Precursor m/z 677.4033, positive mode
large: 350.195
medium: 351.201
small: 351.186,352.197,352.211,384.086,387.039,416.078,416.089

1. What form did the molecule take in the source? [2M+Na]+
2. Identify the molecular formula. C18H25N5O
3. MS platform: Bruker timsTOF Pro 2
4. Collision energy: 20 eV
5. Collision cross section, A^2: 261.6
